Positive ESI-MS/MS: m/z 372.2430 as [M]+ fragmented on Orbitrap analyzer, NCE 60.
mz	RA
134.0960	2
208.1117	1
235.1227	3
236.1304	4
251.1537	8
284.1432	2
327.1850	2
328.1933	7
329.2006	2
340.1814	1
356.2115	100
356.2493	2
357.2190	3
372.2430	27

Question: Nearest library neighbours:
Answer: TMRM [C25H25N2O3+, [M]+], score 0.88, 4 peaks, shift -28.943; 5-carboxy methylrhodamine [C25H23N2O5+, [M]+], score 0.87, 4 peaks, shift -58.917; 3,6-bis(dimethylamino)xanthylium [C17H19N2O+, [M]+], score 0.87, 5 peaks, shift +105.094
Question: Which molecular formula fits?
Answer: C25H30N3+
Question: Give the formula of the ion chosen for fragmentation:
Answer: C25H30N3+
Question: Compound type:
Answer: Diphenylmethanes
Question: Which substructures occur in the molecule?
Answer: aniline nitrogen, benzene ring
Question: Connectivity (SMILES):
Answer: CN(C)c1ccc(C(=C2C=CC(=[N+](C)C)C=C2)c2ccc(N(C)C)cc2)cc1
Question: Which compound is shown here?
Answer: Gentian violet cation
